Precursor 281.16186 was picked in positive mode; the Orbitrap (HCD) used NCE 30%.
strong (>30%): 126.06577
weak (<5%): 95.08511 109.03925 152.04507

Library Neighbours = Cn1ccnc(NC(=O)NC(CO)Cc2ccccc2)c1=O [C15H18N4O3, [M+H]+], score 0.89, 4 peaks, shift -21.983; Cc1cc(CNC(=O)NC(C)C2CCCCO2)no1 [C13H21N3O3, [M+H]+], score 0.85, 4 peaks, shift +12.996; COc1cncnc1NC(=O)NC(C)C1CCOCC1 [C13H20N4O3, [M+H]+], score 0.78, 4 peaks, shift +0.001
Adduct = [M+H]+
Neutral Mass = 280.1535
Formula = C13H20N4O3
Fragments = 152.04507 C6H6N3O2+; 126.06577 C5H8N3O+
Groups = methoxy; urea; pyrimidine
Smiles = COc1nccc(NC(=O)NC2CCOC(C)(C)C2)n1
